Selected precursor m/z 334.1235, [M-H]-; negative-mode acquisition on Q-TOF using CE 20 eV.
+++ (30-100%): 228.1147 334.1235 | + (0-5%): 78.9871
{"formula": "C16H21N3O3S", "smiles": "CS(=O)(=O)CCN1CCN(C(=O)c2cc3ccccc3[nH]2)CC1", "name": "2-[4-(2-methanesulfonylethyl)piperazine-1-carbonyl]-1H-indole"}
